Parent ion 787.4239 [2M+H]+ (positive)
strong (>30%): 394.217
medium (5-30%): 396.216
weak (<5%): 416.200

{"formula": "C20H31N3O3S", "instrument": "Bruker timsTOF Pro 2", "collision_energy": "20 eV", "ccs": "279.6"}
